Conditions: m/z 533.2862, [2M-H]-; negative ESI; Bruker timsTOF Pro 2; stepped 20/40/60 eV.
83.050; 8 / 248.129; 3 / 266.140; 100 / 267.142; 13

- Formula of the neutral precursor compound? C14H21NO4
- Enter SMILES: O=C(O)CCCCC(=O)N1CC2C3CCC(O3)C2C1
- Compound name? 6-{10-oxa-4-azatricyclo[5.2.1.0,2,6]decan-4-yl}-6-oxohexanoic acid
